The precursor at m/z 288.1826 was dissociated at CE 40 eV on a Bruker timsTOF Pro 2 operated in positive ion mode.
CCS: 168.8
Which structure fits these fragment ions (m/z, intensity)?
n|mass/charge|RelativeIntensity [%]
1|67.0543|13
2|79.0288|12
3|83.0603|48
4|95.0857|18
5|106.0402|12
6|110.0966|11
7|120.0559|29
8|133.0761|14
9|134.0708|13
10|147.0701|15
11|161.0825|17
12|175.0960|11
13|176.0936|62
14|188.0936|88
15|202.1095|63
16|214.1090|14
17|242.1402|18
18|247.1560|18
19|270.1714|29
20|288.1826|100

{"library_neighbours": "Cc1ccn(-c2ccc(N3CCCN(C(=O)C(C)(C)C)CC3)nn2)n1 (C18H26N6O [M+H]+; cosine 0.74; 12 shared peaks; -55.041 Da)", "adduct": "[M+H]+", "formula": "C15H21N5O", "groups": "alcohol, piperidine, pyrazole", "smiles": "Cc1ccn(-c2ccc(N3CCCC(CCO)C3)nn2)n1"}
